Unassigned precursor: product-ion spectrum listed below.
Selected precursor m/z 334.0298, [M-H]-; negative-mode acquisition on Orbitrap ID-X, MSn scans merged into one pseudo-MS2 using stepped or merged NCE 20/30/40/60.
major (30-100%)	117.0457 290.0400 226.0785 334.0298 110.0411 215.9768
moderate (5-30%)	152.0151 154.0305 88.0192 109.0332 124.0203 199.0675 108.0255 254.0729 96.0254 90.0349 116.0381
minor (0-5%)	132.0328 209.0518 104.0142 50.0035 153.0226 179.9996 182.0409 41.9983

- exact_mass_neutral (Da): 335.0376
- Which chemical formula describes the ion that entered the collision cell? C14H9FN3O4S-
- Can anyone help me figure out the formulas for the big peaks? 290.0400 C13H9FN3O2S-; 215.9768 C7H3FNO4S-; 152.0151 C7H3FNO2-; 117.0457 C7H5N2-; 110.0411 C6H5FN-
- Deduce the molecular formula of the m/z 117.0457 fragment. C7H5N2-
- List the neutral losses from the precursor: CO2 (carbon dioxide) to 290.0400
- Formula: C14H10FN3O4S
- Calc. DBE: 11
- Which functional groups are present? carboxylic acid; aniline nitrogen; sulfonamide; benzene ring; pyridine; aryl fluoride
- Molecular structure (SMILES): O=C(O)c1cc(F)ccc1NS(=O)(=O)c1c[nH]c2ncccc12
